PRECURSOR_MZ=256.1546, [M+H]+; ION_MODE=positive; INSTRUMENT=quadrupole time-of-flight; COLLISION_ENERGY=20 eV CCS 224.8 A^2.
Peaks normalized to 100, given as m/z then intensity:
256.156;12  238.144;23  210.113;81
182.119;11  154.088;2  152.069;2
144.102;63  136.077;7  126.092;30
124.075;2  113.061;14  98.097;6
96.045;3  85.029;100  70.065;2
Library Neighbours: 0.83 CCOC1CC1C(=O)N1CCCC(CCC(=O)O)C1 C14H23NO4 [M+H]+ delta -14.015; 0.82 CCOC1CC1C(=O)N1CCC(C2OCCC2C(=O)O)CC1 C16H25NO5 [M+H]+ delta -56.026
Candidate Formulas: C13H21NO4 (+1.0 ppm), C10H22FNO5 (-3.4 ppm), C14H17N5 (-4.2 ppm), C7H22N5O3P (+5.1 ppm); 8 CHNOPSFCl formulas within 10 ppm
Formula: C13H21NO4
Groups: carboxylic acid, amide
Smiles: CCOC1CC1C(=O)N(CC(C)C(=O)O)C1CC1
